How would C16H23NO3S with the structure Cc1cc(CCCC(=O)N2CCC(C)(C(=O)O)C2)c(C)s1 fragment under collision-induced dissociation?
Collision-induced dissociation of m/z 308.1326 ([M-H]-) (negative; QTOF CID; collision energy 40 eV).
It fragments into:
INTENSE (>30%): [128.071]
MODERATE (5-30%): [153.074,196.080,264.144]
FAINT (<5%): [137.043]
CCS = 176.4
